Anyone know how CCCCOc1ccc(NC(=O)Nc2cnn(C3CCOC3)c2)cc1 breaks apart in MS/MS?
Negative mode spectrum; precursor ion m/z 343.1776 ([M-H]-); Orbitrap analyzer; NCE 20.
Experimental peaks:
107.0368 (100) 108.0195 (97)[C4H2N3O-] 164.1068 (52) 152.0818 (23)[C7H10N3O-] 178.0609 (7)[C8H8N3O2-] 196.0712 (4)
